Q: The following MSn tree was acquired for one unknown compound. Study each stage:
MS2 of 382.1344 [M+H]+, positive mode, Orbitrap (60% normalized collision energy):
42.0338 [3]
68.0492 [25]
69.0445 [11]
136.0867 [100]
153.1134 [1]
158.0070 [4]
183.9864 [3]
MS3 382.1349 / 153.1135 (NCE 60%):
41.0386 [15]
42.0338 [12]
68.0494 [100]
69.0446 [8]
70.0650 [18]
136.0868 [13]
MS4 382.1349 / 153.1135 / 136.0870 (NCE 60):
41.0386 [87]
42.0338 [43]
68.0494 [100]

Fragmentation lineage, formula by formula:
C16H21FN5O3S+, minus C9H8FNO3S gives C7H13N4+, minus H3N gives C7H10N3+
- Give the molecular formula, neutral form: C16H20FN5O3S
- Please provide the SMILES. CCS(=O)(=O)c1cc(F)ccc1NC(=O)NC1CCCn2nc(C)nc21
